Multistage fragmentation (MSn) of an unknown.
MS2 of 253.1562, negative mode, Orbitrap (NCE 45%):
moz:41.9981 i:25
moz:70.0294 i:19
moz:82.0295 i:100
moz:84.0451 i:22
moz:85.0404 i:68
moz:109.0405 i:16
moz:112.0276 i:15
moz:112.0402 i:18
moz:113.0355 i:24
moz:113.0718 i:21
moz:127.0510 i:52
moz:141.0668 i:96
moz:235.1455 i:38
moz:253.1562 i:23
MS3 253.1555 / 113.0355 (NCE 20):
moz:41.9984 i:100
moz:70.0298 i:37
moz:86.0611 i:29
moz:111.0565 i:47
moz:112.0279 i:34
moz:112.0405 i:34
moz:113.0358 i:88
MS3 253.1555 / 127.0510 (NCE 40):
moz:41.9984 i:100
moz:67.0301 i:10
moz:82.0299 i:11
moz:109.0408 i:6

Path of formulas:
C13H21N2O3-, minus C9H16O gives C4H5N2O2-
C13H21N2O3-, minus C8H14O gives C5H7N2O2-
- What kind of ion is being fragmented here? [M-H]-
- So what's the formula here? C13H22N2O3
- What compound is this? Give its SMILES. C1(C(=O)NCC2(O)CCCC(C)C2)CCC(=O)N1
